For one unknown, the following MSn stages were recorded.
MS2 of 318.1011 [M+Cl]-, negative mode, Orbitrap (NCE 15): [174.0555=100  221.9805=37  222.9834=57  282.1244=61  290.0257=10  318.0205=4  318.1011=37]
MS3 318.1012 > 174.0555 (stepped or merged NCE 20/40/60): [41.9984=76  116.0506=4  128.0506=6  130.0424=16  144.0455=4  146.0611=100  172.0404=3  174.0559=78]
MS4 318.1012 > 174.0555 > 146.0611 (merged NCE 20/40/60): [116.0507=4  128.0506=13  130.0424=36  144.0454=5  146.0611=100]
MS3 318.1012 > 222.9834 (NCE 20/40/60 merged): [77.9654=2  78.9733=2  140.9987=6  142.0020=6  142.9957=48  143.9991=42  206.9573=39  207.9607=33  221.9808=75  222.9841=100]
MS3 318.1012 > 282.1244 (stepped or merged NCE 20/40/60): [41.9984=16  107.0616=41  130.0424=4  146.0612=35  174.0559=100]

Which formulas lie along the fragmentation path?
C16H17ClN3O2- -(C6H9ClN2)-> C10H8NO2- -(CO)-> C9H8NO-
C16H17ClN3O2- -(ClH)-> C16H16N3O2-
Q: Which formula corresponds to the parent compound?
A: C16H17N3O2
Q: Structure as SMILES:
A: Cc1cnccc1NC(=O)NC1c2ccccc2CC1O
